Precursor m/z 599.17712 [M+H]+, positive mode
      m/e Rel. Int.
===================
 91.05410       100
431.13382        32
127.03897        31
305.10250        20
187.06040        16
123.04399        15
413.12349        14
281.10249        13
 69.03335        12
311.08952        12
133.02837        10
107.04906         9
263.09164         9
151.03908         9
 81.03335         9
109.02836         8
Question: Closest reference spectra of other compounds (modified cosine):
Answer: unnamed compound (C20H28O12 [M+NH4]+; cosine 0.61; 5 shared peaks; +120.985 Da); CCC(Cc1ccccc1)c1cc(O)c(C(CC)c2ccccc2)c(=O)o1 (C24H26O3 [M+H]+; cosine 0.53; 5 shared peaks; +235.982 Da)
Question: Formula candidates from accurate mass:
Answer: C18H33F2N4O14P (-0.1 ppm), C30H30O13 (+2.0 ppm), C32H27F5N2O2S (-2.5 ppm), C26H28FN8O4PS (+3.8 ppm); 440 CHNOPSFCl formulas within 5 ppm
Question: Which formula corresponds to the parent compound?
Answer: C30H30O13
Question: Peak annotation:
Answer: 431.13382 C22H23O9+; 413.12349 C22H21O8+; 305.10250 C16H17O6+; 281.10249 C14H17O6+; 187.06040 C8H11O5+; 127.03897 C6H7O3+; 123.04399 C7H7O2+; 91.05410 C7H7+
Question: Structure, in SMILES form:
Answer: O=C1C=CC(O)(CC(=O)OCC2OC(OC(=O)CC3(O)C=CC(=O)C=C3)C(OC(=O)Cc3ccccc3)C(O)C2O)C=C1
Question: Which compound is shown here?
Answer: Jacaglabroside b
Question: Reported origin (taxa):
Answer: Jacaranda glabra
Question: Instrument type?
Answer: Orbitrap ID-X, MSn scans merged into one pseudo-MS2
Question: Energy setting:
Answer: merged NCE 15/20/40/60
